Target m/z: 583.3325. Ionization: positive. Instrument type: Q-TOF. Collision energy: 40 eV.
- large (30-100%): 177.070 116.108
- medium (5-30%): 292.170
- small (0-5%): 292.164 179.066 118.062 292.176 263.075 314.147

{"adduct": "[2M+H]+", "formula": "C12H25N3O3S", "fragments": "116.108 C6H14NO+", "smiles": "N1(S(=O)(=O)N2CCCCC2CN)CC(C)OCC1C", "name": "1-{1-[(2,5-dimethylmorpholin-4-yl)sulfonyl]piperidin-2-yl}methanamine"}
